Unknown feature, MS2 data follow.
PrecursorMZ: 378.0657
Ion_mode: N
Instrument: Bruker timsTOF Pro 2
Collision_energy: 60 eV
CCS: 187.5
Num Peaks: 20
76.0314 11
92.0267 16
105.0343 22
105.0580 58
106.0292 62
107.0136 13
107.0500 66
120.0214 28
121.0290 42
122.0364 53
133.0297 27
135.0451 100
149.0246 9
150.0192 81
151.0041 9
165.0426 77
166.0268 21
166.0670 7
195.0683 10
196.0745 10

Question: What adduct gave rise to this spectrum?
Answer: [M-H]-
Question: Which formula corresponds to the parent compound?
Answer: C17H17NO7S
Question: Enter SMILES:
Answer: COC(=O)c1ccc(S(=O)(=O)Nc2cccc(C(=O)O)c2C)c(OC)c1
Question: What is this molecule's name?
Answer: 3-[2-methoxy-4-(methoxycarbonyl)benzenesulfonamido]-2-methylbenzoic acid
